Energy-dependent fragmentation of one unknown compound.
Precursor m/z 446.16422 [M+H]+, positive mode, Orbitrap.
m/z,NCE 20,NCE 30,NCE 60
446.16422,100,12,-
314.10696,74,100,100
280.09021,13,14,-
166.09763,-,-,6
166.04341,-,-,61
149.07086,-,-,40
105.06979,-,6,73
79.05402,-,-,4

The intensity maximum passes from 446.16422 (C24H24N5O2S+) at low energy to 314.10696 (C15H16N5OS+) at high energy.
Fragments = 314.10696 C15H16N5OS+, 280.09021 C16H14N3S+, 166.04341 C7H8N3S+, 149.07086 C8H9N2O+, 105.06979 C8H9+
Formula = C24H23N5O2S
Smiles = Cc1cccc(CC(=O)Nc2cc(-c3cccs3)nn2-c2nc(=O)c3c([nH]2)CCCC3)c1
